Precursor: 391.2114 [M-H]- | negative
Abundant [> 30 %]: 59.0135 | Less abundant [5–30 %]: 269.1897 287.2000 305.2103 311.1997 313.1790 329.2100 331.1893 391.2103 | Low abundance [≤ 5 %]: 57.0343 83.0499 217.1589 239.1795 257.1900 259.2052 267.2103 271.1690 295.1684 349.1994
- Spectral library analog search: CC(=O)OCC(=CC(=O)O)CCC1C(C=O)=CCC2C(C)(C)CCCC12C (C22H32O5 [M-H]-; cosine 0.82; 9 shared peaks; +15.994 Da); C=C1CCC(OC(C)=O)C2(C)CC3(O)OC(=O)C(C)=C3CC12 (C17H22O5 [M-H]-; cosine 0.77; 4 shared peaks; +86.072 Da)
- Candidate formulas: C16H33N4O5P (-0.5 ppm), C13H31F3N6O2S (+1.4 ppm), C22H32O6 (-3.1 ppm), C18H28N6O4 (+3.8 ppm); 26 CHNOPSFCl formulas within 5 ppm
- Neutral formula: C22H32O6
- What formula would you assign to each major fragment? 331.1893 C20H27O4-, 305.2103 C19H29O3-, 287.2000 C19H27O2-, 269.1897 C19H25O-, 59.0135 C2H3O2-
- Signature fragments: 59.0135 = acetate or sugar cross-ring ion
- Number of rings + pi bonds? 7
- Natural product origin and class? Terpenoids / Diterpenoids / Labdane diterpenoids
- Identify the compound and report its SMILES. CC(=O)OCC(=CC(=O)O)CCC1C(C=O)=CC(O)C2C(C)(C)CCCC12C
- Instrument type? Orbitrap ID-X
- CE: merged NCE 20/30/60
